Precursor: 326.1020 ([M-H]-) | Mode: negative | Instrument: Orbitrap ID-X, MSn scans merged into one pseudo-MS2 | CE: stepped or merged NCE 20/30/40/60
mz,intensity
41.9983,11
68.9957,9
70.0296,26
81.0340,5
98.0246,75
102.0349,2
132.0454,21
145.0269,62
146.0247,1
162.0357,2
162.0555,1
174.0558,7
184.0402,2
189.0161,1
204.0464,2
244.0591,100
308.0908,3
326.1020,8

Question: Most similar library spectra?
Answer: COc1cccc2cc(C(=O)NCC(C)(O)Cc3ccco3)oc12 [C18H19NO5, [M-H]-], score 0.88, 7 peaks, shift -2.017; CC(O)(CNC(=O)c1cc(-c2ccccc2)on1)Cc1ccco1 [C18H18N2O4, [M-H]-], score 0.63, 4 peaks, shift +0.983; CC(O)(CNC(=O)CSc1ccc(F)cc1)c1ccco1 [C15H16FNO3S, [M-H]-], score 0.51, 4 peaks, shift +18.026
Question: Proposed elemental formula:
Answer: C16H16F3NO3
Question: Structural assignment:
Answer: CC(O)(CNC(=O)c1ccccc1C(F)(F)F)Cc1ccco1
